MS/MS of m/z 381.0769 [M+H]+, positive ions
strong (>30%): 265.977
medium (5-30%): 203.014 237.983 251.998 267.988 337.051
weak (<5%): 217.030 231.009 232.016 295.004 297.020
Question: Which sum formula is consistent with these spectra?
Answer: C18H18Cl2N2O3
Question: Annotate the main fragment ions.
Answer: 337.051 C16H15Cl2N2O2+; 297.020 C13H11Cl2N2O2+; 265.977 C12H6Cl2NO2+; 237.983 C11H6Cl2NO+
Question: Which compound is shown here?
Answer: 6-(2,3-dichlorophenoxy)-N-[(3-hydroxycyclobutyl)methyl]-N-methylpyridine-3-carboxamide
Question: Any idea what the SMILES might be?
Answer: CN(CC1CC(O)C1)C(=O)c1ccc(Oc2cccc(Cl)c2Cl)nc1
Question: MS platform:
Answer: Bruker timsTOF Pro 2
Question: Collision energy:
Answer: 40 eV
Question: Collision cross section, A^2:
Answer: 189.5
